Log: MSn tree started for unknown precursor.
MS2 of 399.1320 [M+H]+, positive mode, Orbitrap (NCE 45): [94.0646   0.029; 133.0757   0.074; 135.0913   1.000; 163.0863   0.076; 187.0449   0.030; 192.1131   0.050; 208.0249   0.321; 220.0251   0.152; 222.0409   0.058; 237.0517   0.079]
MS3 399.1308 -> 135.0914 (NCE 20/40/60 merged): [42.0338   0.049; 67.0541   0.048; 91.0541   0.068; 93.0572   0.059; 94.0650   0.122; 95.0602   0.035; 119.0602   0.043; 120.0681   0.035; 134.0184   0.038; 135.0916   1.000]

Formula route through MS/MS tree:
C20H23N4OS2+ -(C12H12N2OS2)-> C8H11N2+
Q: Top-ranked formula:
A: C20H22N4OS2
Q: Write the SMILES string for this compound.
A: Cn1ncc2c1CC(C(=O)N1CCc3sc(-c4csc(C)n4)cc3C1)CC2
